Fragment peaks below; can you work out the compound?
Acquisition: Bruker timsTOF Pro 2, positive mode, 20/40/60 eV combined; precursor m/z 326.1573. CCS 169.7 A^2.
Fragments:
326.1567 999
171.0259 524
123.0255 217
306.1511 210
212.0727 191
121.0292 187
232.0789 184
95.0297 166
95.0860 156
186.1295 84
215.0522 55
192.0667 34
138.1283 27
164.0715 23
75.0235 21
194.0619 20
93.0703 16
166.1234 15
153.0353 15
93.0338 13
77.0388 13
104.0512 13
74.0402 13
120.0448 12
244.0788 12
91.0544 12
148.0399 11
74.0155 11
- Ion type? [M+H]+
- List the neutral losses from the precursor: FH (hydrogen fluoride) to 306.1511
- Formula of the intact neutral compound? C17H21F2NO3
- What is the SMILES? O=C(c1ccccc1OC(F)F)N1CCOC2(CCCCC2)C1
